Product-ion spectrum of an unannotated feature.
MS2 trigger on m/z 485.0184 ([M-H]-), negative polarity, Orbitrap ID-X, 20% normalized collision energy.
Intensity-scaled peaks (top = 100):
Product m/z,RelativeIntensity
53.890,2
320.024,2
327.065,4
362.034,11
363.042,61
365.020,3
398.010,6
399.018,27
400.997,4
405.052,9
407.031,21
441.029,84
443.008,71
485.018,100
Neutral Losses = C2H2O (ketene) to 443.008; CO2 (carbon dioxide) to 441.029
Formula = C24H16Cl2O7
Class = Organoheterocyclic compounds > Benzopyrans > 1-benzopyrans
Smiles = C(=O)(O)c1ccccc1C1c2cc(Cl)c(OC(C)=O)cc2Oc2cc(OC(C)=O)c(Cl)cc21
